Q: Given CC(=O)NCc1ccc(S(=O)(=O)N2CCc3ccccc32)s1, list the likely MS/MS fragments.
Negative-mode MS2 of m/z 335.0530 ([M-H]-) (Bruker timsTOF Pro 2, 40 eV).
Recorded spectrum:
strong (>30%): 116.052 118.067
medium (5-30%): 116.055 145.948
weak (<5%): 81.989
CCS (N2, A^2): 171.6
